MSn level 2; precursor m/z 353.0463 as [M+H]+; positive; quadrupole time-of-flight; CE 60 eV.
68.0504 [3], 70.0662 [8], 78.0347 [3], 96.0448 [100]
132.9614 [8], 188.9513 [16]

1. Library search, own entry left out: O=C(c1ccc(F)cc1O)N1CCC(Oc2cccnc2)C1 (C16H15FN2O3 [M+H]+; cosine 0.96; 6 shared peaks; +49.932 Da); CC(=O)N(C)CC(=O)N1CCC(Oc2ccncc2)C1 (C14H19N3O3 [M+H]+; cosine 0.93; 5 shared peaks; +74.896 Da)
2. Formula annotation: C16H14Cl2N2O3
3. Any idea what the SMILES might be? O=C(c1c(O)cc(Cl)cc1Cl)N1CCC(Oc2cccnc2)C1
